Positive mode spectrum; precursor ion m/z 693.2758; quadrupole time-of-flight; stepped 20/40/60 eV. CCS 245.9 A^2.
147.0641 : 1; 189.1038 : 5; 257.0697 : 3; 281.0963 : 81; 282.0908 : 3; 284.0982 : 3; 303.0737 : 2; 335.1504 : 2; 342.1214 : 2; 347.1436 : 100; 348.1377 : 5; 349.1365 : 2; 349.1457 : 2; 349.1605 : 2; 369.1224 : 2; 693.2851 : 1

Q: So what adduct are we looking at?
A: [2M+H]+
Q: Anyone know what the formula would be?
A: C18H22N2O3S
Q: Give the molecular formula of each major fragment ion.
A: 189.1038 C11H13N2O+
Q: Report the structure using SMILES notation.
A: Cc1ccc(NC(=O)C2CC3C=CC2C3)cc1N1CCCS1(=O)=O
